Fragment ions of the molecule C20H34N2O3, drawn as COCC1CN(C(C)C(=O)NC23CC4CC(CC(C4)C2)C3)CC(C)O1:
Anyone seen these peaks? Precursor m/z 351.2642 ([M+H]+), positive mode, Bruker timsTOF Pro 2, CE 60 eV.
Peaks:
mass | Abundance | assignment
77.039 | 12.4 | 
79.054 | 20.6 | C6H7+
81.070 | 8.5 | C6H9+
84.081 | 28.9 | C5H10N+
91.054 | 9.9 | 
93.070 | 33.4 | C7H9+
96.081 | 4.4 | C6H10N+
98.097 | 15.5 | C6H12N+
107.086 | 21.9 | C8H11+
112.076 | 12.0 | C6H10NO+
114.092 | 28.2 | C6H12NO+
122.097 | 7.5 | C8H12N+
127.100 | 40.0 | C7H13NO+
135.117 | 62.4 | C10H15+
140.108 | 52.2 | C8H14NO+
172.134 | 100.0 | C9H18NO2+
CCS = 195.6
